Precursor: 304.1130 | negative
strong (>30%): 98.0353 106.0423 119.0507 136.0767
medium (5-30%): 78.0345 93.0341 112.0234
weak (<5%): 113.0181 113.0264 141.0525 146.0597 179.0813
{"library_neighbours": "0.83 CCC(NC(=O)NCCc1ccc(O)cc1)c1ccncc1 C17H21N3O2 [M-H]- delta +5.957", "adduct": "[M-H]-", "candidate_formulas": "C7H21ClFN7OS (+0.6 ppm), C15H19N3O2S (+1.6 ppm), C10H20ClN7S (+4.4 ppm), C12H17F2N3O4 (+5.1 ppm), C15H16FN3O3 (+8.9 ppm); 39 CHNOPSFCl formulas within 10 ppm", "formula": "C15H19N3O2S", "fragments": "136.0767 C8H10NO-, 119.0507 C8H7O-, 93.0341 C6H5O-", "smiles": "CCc1cnc(CNC(=O)NCCc2ccc(O)cc2)s1", "instrument": "Bruker timsTOF Pro 2", "collision_energy": "40 eV", "ccs": "168.5"}
